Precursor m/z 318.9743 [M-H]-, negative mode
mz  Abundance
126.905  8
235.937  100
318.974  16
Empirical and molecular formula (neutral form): C10H10FIN2O. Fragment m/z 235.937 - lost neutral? C4H5NO. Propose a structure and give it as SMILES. O=C(Nc1ccc(I)cc1F)NC1CC1. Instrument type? Orbitrap ID-X. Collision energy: NCE 15.
